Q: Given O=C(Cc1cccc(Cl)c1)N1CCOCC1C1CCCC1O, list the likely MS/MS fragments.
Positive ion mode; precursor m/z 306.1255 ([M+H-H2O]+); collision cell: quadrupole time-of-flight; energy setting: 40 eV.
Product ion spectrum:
strong (30-100%): [154.1230 [C9H16NO+],125.0156 [C7H6Cl+],86.0602 [C4H8NO+]]
medium (5-30%): [196.0524 [C10H11ClNO+],72.0449 [C3H6NO+]]
weak (0-5%): [93.0696 [C7H9+],89.0394 [C7H5+]]
CCS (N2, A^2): 167.7
